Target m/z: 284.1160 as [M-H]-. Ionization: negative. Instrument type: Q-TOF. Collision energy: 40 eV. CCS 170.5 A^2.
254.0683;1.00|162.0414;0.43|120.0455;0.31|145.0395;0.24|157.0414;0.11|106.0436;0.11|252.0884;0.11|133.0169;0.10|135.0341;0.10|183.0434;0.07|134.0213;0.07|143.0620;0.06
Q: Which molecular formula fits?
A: C14H15N5O2
Q: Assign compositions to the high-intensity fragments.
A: 254.0683 C12H8N5O2-; 252.0884 C13H10N5O-; 162.0414 C6H4N5O-; 133.0169 C5HN4O-
Q: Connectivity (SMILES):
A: COc1ccccc1CN(C)c1nc(=O)c2cn[nH]c2[nH]1
